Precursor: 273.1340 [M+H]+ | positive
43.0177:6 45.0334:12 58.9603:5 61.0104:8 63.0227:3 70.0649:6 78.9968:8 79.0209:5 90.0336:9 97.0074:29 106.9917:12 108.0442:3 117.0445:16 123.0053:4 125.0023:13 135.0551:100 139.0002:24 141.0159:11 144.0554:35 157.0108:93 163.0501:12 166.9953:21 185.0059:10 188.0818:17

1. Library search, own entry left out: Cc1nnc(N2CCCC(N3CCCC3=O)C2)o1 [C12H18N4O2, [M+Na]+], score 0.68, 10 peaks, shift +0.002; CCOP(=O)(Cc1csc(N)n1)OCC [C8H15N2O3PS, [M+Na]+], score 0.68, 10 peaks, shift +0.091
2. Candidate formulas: C14H24OS2 (-0.5 ppm), C14H16N4O2 (-2.2 ppm), C13H20O6 (+2.7 ppm), C11H22F2O3S (+3.5 ppm); 9 CHNOPSFCl formulas within 5 ppm
3. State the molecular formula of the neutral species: C14H16N4O2
4. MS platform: Orbitrap ID-X
5. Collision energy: NCE 60%
